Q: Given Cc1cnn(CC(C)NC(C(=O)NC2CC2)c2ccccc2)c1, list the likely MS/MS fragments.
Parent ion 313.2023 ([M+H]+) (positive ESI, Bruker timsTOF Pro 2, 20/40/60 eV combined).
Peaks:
strong (>30%): 91.055 146.097 228.150 231.150 313.203
medium (5-30%): 103.055 105.070 129.070
Collision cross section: 178.1
